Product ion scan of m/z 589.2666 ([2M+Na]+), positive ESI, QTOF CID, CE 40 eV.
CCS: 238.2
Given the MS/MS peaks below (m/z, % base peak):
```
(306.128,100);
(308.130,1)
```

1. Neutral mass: 283.1384
2. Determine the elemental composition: C15H19F2NO2
